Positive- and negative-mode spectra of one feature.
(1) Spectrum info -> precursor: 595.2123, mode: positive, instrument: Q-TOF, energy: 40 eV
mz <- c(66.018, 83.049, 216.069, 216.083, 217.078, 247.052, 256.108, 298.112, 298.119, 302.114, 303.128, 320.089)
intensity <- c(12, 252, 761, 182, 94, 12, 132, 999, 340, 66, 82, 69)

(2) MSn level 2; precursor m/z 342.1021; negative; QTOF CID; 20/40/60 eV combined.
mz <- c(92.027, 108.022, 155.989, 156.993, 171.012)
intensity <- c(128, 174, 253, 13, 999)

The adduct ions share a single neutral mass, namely 297.1025 from 595.2123 as [2M+H]+; 297.1039 from 342.1021 as [M+HCOO]-.
- Empirical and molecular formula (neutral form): C14H19NO4S
- Fragment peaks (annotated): from the [M+HCOO]- precursor, 171.012 C7H7O3S-, 108.022 C6H4O2-, 92.027 C6H4O-
- Report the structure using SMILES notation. CS(=O)(=O)c1ccc(OCCNC(=O)C2CCC2)cc1
